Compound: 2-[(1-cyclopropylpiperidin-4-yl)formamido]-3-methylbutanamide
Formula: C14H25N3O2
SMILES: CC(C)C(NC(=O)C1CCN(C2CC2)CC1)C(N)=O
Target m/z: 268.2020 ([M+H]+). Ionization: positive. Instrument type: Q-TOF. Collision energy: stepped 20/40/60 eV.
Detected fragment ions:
# major [> 30 %]
152.108, 268.202
# moderate [5–30 %]
124.113, 223.181, 82.065
# minor [≤ 5 %]
96.081, 134.097, 251.176
Collision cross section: 164.7
